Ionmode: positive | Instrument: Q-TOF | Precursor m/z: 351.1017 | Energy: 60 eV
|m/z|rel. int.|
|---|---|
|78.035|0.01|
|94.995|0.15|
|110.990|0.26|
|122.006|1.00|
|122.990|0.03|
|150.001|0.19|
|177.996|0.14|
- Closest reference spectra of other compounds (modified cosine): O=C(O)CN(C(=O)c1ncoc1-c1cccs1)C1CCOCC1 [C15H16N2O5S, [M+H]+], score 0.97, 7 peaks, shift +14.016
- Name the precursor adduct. [M+H]+
- Candidate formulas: C10H17F3N2O8 (+2.1 ppm), C16H18N2O5S (+2.2 ppm), C19H17F3OS (-2.3 ppm), C20H18N2S2 (+9.4 ppm); 114 CHNOPSFCl formulas within 10 ppm
- Candidate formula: C16H18N2O5S
- Which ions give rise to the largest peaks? 177.996 C8H4NO2S+, 150.001 C7H4NOS+, 122.006 C6H4NS+
- What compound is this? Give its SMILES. O=C(O)CCN(CC1CCCO1)C(=O)c1ncoc1-c1cccs1
